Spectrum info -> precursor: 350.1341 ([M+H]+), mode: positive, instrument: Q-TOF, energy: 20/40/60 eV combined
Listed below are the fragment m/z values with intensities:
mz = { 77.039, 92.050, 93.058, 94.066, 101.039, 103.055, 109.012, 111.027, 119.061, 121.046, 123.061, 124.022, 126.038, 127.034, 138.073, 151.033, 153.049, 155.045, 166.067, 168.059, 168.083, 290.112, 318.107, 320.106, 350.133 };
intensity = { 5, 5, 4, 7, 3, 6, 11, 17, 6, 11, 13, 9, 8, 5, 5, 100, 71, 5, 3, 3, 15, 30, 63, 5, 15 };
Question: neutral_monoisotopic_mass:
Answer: 349.1260
Question: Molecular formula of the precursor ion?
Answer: C17H21FN3O2S+
Question: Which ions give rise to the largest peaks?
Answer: 318.107 C16H17FN3OS+, 290.112 C15H17FN3S+, 168.083 C9H11FNO+, 138.073 C8H9FN+, 126.038 C6H8NS+, 123.061 C8H8F+, 121.046 C8H6F+, 77.039 C6H5+
Question: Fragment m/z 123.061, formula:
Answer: C8H8F+
Question: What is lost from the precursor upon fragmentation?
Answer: CH4O (methanol) to 318.107
Question: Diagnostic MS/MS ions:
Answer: 77.039 = phenyl
Question: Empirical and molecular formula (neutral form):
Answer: C17H20FN3O2S
Question: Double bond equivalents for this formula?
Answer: 9
Question: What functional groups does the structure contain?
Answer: amide; methoxy; aniline nitrogen; benzene ring; thiazole; aryl fluoride
Question: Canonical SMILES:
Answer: COC(C)(C(=O)NC1CCc2nc(N)sc2C1)c1ccccc1F
Question: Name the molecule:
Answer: N-[(6S)-2-amino-4,5,6,7-tetrahydro-1,3-benzothiazol-6-yl]-2-(2-fluorophenyl)-2-methoxypropanamide
